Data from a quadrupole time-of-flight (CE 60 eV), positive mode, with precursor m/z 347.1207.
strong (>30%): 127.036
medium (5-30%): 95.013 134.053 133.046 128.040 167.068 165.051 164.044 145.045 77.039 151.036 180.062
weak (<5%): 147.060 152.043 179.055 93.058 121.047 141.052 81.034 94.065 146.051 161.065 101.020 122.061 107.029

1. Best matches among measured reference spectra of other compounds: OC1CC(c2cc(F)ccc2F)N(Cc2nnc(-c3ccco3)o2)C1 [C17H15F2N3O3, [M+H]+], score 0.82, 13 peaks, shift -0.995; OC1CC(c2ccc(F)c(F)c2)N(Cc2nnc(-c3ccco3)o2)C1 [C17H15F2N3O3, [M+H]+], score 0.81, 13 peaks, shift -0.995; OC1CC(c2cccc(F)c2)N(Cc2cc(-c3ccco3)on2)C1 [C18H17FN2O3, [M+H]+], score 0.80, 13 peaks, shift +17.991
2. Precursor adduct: [M+H]+
3. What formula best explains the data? C18H16F2N2O3
4. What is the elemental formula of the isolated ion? C18H17F2N2O3+
5. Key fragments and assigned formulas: 167.068 C10H9F2+; 165.051 C10H7F2+; 164.044 C10H6F2+; 145.045 C10H6F+; 127.036 C7H5F2+
6. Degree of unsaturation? 11
7. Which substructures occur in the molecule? alcohol; tertiary amine; benzene ring; pyrrolidine; furan; aryl fluoride
8. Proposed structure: OC1CC(c2cc(F)ccc2F)N(Cc2cc(-c3ccco3)on2)C1
